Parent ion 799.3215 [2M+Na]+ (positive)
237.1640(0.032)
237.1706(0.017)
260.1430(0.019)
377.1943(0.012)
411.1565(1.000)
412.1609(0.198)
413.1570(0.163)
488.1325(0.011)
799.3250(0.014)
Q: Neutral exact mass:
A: 388.1666
Q: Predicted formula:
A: C20H25ClN4O2
Q: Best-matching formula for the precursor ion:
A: C40H50Cl2N8NaO4+
Q: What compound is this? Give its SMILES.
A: O=C(CCc1nc(-c2ccc(Cl)cc2)no1)N1CCC2(CCNCC2)CC1
Q: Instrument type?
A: Bruker timsTOF Pro 2
Q: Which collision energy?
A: stepped 20/40/60 eV
Q: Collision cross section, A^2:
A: 279.3
